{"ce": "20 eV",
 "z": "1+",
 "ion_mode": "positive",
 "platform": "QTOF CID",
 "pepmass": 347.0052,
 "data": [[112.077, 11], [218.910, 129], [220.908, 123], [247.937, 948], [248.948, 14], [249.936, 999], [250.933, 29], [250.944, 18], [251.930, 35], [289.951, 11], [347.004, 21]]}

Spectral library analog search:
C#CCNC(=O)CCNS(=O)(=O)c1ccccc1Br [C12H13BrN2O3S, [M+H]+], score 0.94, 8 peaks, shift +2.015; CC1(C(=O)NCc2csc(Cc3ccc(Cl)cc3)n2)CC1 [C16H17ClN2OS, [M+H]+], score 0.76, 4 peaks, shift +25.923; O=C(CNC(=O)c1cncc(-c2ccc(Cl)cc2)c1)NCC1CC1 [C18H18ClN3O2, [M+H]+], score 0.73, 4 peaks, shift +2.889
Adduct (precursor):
[M+H]+
Identify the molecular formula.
C12H15BrN2O3S
PRECURSOR_FORMULA:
C12H16BrN2O3S+
IHD?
6
Which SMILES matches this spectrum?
O=C(CCNS(=O)(=O)c1ccccc1Br)NC1CC1
